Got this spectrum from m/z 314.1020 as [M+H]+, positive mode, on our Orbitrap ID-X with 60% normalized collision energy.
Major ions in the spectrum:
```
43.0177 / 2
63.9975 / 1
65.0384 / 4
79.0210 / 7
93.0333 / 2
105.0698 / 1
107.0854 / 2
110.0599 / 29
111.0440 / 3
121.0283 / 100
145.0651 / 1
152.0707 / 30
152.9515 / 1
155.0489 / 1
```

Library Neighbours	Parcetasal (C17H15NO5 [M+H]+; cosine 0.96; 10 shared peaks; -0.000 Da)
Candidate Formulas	C17H15NO5 (-1.0 ppm), C13H11F4N5 (-1.1 ppm), C11H21Cl2N3O3 (-4.1 ppm); 26 CHNOPSFCl formulas within 5 ppm
Formula	C17H15NO5
Class	Phenylpropanoids and polyketides / Depsides and depsidones
Name	Benorilate
Smiles	CC(=O)Nc1ccc(OC(=O)c2ccccc2OC(C)=O)cc1
